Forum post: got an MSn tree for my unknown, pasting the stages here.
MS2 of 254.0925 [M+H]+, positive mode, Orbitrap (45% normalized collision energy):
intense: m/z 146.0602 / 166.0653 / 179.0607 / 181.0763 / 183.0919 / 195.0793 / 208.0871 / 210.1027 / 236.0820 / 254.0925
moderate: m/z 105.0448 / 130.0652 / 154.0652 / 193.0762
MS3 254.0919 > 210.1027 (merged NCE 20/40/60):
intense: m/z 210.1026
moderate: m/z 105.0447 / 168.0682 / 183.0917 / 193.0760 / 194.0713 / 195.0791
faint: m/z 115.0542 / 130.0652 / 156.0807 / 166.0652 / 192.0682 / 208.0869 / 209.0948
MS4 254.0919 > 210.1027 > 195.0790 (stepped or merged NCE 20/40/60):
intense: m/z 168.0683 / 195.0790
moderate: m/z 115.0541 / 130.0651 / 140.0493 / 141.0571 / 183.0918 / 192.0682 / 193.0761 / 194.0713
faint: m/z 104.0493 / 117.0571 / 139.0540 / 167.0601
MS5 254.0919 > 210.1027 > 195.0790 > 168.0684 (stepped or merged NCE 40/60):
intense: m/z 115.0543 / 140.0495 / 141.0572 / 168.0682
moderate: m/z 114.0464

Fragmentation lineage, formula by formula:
C14H12N3O2+ -(CO2)-> C13H12N3+ -(CH3)-> C12H9N3+ -(CHN)-> C11H8N2+
Question: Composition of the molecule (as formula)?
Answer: C14H11N3O2
Question: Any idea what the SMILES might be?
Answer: c12nccc(-c3ccccc3)c1c(C(=O)O)nn2C
